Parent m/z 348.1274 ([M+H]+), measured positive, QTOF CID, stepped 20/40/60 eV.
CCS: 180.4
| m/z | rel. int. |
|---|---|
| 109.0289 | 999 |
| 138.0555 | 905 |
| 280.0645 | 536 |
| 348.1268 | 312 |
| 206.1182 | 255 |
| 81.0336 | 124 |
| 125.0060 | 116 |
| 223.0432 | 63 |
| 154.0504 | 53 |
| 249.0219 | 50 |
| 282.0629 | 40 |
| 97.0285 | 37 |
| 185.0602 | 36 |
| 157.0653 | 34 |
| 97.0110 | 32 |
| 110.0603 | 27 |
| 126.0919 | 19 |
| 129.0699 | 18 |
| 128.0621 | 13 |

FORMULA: C18H21NO4S
SMILES: CN(C(=O)c1occc1CS(=O)(=O)c1ccccc1)C1CCCC1
